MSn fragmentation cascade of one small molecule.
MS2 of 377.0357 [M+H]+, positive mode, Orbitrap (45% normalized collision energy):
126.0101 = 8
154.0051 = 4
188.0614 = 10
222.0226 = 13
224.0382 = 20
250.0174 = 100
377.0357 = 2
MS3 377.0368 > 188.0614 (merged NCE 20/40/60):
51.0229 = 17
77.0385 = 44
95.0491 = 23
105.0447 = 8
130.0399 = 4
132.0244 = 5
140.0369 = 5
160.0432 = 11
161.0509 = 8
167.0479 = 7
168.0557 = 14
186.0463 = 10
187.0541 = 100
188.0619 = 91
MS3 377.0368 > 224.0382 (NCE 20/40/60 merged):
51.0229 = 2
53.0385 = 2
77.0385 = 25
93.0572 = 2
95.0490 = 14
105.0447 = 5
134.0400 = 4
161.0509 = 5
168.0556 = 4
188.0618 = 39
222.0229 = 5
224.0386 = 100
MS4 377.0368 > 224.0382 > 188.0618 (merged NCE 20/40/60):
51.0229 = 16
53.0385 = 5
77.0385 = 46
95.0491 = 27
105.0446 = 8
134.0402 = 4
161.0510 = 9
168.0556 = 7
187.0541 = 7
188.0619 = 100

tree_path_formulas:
C17H12Cl2FN4O+ -(C7H5Cl2NO)-> C10H7FN3+
C17H12Cl2FN4O+ -(C7H4ClNO)-> C10H8ClFN3+ -(ClH)-> C10H7FN3+
What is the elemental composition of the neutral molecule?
C17H11Cl2FN4O
Inferred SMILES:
O=C(Nc1ccccc1Cl)c1ccc(Nc2nc(Cl)ncc2F)cc1
